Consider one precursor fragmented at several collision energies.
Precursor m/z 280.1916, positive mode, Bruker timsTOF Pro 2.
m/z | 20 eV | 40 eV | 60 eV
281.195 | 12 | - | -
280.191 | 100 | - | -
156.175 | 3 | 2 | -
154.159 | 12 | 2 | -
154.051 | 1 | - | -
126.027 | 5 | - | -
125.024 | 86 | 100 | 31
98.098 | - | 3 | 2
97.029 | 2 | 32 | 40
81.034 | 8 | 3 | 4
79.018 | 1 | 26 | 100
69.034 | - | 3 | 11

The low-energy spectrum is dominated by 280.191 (C16H26NO3+), the high-energy spectrum by 79.018 (C5H3O+).
Question: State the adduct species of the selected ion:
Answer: [M+H]+
Question: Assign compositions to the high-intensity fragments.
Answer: 154.159 C10H20N+; 125.024 C6H5O3+; 97.029 C5H5O2+; 79.018 C5H3O+; 69.034 C4H5O+
Question: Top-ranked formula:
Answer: C16H25NO3
Question: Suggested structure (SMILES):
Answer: CC(C)CC1CCCCCN1Cc1ccc(C(=O)O)o1
